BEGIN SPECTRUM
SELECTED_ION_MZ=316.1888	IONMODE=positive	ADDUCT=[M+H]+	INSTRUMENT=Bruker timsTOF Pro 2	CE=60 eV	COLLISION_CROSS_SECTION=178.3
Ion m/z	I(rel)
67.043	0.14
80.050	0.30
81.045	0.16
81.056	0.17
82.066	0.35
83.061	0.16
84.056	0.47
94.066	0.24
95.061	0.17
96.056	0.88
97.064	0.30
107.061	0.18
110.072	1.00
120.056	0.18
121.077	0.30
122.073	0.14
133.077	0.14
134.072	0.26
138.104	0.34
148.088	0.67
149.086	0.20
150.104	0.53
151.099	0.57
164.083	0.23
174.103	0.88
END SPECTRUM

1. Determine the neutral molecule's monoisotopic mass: 315.1808
2. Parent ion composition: C15H22N7O+
3. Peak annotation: 174.103 C10H12N3+, 151.099 C7H11N4+, 150.104 C8H12N3+, 148.088 C8H10N3+, 110.072 C5H8N3+, 96.056 C4H6N3+, 84.056 C3H6N3+, 82.066 C5H8N+
4. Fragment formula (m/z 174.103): C10H12N3+
5. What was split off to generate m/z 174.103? C5H10N4O
6. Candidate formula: C15H21N7O
7. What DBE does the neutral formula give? 9
8. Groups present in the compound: amide; tertiary amine; pyrazole
9. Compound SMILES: Cc1nnc2n1CC(C(=O)Nc1cc(C3CC3)n(C)n1)N(C)C2
